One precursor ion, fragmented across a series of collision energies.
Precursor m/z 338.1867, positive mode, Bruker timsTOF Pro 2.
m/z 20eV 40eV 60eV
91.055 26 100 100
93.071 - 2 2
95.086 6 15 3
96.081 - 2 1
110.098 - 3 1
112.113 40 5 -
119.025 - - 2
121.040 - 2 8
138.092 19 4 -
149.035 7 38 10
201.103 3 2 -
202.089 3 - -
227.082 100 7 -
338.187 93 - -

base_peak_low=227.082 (C13H11N2O2+); base_peak_high=91.055 (C7H7+)
Determine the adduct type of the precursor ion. [M+H]+
Interpreted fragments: 227.082 C13H11N2O2+; 149.035 C7H5N2O2+; 138.092 C8H12NO+; 112.113 C7H14N+; 95.086 C7H11+; 91.055 C7H7+
Assigned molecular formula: C20H23N3O2
Any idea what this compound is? N-[2-(benzyloxy)pyridin-4-yl]-5-azaspiro[2.5]octane-5-carboxamide
Canonical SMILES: c1ccccc1COc1cc(NC(=O)N2CCCC3(CC3)C2)ccn1
